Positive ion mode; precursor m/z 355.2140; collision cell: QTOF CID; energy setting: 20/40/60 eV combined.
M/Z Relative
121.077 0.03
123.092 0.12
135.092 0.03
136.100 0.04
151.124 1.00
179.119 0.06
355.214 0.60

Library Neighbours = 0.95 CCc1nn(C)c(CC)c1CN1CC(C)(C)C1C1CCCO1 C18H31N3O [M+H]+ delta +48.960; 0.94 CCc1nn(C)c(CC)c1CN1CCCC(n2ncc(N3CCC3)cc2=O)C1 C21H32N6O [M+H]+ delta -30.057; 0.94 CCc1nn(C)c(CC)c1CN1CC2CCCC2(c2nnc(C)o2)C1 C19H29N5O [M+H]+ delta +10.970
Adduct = [M+H]+
Formula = C20H26N4O2
Fragments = 179.119 C10H15N2O+, 151.124 C9H15N2+, 123.092 C7H11N2+
Smiles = CCc1nn(C)c(CC)c1CC(=O)N1CC(C)C(=O)Nc2ccccc21
